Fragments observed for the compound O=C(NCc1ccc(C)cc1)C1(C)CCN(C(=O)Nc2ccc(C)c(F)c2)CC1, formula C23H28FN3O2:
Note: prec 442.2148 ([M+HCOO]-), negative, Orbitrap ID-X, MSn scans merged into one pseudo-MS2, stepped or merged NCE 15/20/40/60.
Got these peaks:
[41.9984, 4]
[44.9978, 6]
[243.1503, 5]
[245.1659, 100]
[396.2087, 24]
